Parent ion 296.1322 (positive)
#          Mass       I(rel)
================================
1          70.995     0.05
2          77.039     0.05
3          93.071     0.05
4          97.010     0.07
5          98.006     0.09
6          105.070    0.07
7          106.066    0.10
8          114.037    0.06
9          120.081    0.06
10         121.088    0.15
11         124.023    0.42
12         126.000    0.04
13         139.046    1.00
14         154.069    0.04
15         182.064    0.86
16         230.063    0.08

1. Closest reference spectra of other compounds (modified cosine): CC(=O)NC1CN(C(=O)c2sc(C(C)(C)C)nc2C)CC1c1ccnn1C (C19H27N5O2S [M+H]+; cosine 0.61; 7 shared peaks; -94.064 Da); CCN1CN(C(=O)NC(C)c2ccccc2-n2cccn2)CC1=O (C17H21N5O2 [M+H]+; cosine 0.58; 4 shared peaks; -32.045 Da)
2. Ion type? [M+H]+
3. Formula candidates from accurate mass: C15H19ClFN3 (-0.8 ppm), C15H21NO3S (+2.4 ppm), C12H20ClF2N3O (-4.7 ppm); 21 CHNOPSFCl formulas within 10 ppm
4. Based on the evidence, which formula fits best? C15H21NO3S
5. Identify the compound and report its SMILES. COC(=O)c1cc(C(C)(C)C)sc1NC(=O)C1CCC1
6. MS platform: Bruker timsTOF Pro 2
7. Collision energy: 60 eV
8. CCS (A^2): 266.4
